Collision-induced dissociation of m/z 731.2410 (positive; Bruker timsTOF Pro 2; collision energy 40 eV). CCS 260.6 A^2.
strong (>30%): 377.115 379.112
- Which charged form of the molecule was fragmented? [2M+Na]+
- Which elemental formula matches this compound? C19H19ClN4O
